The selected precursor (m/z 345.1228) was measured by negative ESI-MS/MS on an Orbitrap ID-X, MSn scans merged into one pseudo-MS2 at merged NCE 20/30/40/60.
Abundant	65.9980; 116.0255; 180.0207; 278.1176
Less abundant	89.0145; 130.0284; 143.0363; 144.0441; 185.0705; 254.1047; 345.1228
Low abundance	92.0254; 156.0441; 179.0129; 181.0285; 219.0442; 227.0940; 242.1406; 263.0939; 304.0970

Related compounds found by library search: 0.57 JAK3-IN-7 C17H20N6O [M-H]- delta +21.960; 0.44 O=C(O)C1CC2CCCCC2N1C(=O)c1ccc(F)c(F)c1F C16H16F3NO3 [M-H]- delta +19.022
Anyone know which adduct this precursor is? [M-H]-
Computed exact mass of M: 346.1309
Candidate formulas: C15H29Cl2FOS (+0.2 ppm), C14H23N2O6P (+2.0 ppm), C16H19ClN6O (-2.3 ppm), C9H15F5N8O (+3.4 ppm), C13H27FO5S2 (+4.9 ppm); 42 CHNOPSFCl formulas within 5 ppm
Neutral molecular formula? C16H19ClN6O
Annotate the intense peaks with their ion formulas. 278.1176 C13H17ClN5-, 185.0705 C9H7N5-, 144.0441 C7H4N4-, 116.0255 C6H2N3-, 65.9980 C3NO-
What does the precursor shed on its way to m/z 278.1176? C3HNO
What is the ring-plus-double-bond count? 10
Elucidated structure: CC1CCN(C(=O)CC#N)CC1N(C)c1nc(Cl)nc2[nH]ccc12
